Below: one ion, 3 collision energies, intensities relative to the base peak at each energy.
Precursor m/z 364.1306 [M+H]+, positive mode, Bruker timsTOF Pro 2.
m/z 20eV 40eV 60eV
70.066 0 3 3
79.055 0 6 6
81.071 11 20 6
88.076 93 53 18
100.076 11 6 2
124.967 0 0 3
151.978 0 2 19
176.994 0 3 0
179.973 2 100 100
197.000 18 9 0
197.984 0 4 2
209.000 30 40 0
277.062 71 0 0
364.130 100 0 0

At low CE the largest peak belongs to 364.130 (C15H21F3N3O2S+); by high CE, 179.973 (C5HF3NOS+) is largest.
1. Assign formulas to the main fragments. 277.062 C11H12F3N2OS+; 209.000 C6H4F3N2OS+; 197.000 C5H4F3N2OS+; 179.973 C5HF3NOS+; 151.978 C4HF3NS+; 100.076 C5H10NO+; 88.076 C4H10NO+; 81.071 C6H9+
2. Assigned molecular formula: C15H20F3N3O2S
3. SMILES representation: CC1(N2CCOCC2)CCN(C(=O)c2ncsc2C(F)(F)F)CC1
4. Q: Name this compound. 4-{4-methyl-1-[5-(trifluoromethyl)-1,3-thiazole-4-carbonyl]piperidin-4-yl}morpholine
